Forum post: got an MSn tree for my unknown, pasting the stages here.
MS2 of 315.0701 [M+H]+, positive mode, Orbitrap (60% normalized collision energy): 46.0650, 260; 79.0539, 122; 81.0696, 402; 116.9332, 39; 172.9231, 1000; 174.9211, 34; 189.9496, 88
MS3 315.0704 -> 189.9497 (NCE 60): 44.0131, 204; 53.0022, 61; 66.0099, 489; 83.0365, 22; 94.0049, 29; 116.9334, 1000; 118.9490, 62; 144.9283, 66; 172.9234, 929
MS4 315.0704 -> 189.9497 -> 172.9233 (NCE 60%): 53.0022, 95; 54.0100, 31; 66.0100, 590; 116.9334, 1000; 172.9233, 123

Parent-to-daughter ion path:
C13H20BrN2O2+ -(C8H15N)-> C5H5BrNO2+ -(H3N)-> C5H2BrO2+
Question: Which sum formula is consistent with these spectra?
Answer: C13H19BrN2O2
Question: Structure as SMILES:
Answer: CN(C)C1(CNC(=O)c2ccc(Br)o2)CCCC1
